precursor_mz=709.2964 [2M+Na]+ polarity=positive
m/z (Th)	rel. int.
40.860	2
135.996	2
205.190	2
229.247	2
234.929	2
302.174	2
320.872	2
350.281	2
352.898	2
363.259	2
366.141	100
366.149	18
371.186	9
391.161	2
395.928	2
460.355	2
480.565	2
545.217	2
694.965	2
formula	C18H21N3O4
instrument	Bruker timsTOF Pro 2
collision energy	20 eV
ccs	264.2
